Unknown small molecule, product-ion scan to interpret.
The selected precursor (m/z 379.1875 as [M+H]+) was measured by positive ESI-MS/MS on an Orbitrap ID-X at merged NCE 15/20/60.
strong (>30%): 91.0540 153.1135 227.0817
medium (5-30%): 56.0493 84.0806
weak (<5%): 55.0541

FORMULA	C20H22N6O2
SMILES	O=C(Nc1cccn(Cc2ccccc2)c1=O)N1CCC(n2ccnn2)CC1
